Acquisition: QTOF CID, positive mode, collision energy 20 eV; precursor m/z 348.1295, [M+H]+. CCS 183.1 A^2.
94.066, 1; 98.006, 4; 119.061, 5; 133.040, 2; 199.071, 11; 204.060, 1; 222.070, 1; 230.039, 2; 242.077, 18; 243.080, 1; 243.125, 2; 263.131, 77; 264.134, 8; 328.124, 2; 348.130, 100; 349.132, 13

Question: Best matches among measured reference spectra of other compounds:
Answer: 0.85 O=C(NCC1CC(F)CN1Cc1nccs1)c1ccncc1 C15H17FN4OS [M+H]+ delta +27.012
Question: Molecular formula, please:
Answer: C16H18FN5OS
Question: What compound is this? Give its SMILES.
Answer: Cn1cc(C#N)cc1C(=O)NCC1CC(F)CN1Cc1nccs1
